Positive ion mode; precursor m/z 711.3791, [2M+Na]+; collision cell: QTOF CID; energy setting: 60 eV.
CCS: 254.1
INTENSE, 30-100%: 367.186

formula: C17H24N6O2
fragments: 367.186 C17H24N6NaO2+
